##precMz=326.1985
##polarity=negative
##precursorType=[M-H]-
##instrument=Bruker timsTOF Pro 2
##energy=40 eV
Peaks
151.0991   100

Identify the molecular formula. C18H25N5O
What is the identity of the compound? 4-(4H-1,2,4-triazol-3-yl)-N-[(2,4,6-trimethylphenyl)methyl]piperidine-1-carboxamide
Resolved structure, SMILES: Cc1cc(C)c(CNC(=O)N2CCC(c3nnc[nH]3)CC2)c(C)c1
